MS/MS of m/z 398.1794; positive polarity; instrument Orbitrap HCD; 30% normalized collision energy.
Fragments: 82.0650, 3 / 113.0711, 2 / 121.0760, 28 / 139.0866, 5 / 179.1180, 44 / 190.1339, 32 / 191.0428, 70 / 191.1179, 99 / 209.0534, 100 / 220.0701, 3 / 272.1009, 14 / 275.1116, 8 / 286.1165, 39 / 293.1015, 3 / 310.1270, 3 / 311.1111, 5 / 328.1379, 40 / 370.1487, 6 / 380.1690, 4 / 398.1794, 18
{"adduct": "[M+H]+", "formula": "C18H22F3N5O2", "smiles": "CC(C)c1nnc(C23CCC2CCN3C(=O)c2ccn(CCC(F)(F)F)n2)o1"}
